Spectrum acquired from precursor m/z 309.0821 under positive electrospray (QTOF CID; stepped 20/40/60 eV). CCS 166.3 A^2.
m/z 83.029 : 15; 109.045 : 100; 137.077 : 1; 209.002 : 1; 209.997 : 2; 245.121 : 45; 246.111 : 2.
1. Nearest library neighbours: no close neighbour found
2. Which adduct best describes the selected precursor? [M+H]+
3. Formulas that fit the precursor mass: C9H16ClF3N2O4 (-0.8 ppm), C7H19Cl2FN6S (-1.5 ppm), C13H13FN4O2S (+1.6 ppm), C20H14ClF (-6.4 ppm); 66 CHNOPSFCl formulas within 10 ppm
4. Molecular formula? C13H13FN4O2S
5. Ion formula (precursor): C13H14FN4O2S+
6. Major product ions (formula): 109.045 C7H6F+
7. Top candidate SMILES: CCn1ncc(C#N)c1NS(=O)(=O)Cc1cccc(F)c1
